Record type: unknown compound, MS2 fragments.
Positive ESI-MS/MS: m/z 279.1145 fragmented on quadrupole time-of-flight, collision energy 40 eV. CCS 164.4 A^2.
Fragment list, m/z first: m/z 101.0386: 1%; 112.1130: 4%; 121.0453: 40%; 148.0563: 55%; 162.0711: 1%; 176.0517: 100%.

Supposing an [M+H]+ ion, M works out to 279.1145 - 1.0073 = 278.1072 Da.
Taking C14H15FN2O3 from the 29 candidates at 10 ppm (+2.0 ppm error, RDBE 8).
Product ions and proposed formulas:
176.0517 C10H7FNO+, loss of C4H9NO2
148.0563 C9H7FN+, loss of C5H9NO3
Interpreted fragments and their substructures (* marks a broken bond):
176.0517 *C(=O)c1cc2c(C)cc(F)cc2[nH]1
148.0563 *c1cc2c(C)cc(F)cc2[nH]1
Output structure Cc1cc(F)cc2[nH]c(C(=O)NCC(C)C(=O)O)cc12, formula C14H15FN2O3.
